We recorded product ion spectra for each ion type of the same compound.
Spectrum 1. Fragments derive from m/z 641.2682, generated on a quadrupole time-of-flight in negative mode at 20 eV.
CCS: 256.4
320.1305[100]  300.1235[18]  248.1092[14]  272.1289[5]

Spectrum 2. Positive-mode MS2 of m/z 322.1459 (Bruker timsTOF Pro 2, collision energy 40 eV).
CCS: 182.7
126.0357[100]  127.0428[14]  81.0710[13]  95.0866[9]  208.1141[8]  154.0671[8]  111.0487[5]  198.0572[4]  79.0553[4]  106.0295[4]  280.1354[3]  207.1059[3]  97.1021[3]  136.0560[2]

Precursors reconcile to 321.1377 from 641.2682 as [2M-H]-; 321.1386 from 322.1459 as [M+H]+.
Formula: C17H20FNO4
Fragments: from the [M+H]+ precursor, 208.1141 C12H15FNO+; 154.0671 C8H9FNO+; 126.0357 C6H5FNO+; 95.0866 C7H11+; 81.0710 C6H9+
Smiles: CC(Oc1ccc(NC(=O)CC2=CCCCC2)cc1F)C(=O)O
